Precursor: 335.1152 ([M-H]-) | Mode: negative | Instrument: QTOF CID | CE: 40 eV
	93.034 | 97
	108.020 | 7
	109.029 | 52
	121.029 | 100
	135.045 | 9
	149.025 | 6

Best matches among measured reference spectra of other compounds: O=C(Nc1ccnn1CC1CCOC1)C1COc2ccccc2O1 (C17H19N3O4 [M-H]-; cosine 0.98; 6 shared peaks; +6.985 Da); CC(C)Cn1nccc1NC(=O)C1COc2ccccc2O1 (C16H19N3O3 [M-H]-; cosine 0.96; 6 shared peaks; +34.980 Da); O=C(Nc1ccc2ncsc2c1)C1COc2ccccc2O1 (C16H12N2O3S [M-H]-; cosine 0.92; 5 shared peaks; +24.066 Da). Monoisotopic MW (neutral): 336.1222. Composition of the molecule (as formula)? C18H16N4O3. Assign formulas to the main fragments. 149.025 C8H5O3-, 135.045 C8H7O2-, 121.029 C7H5O2-, 109.029 C6H5O2-, 108.020 C4H2N3O-, 93.034 C6H5O-. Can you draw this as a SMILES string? O1CC(C(=O)Nc2ccnn2Cc2ccccn2)Oc2ccccc21. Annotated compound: N-{1-[(pyridin-2-yl)methyl]-1H-pyrazol-5-yl}-2,3-dihydro-1,4-benzodioxine-2-carboxamide.
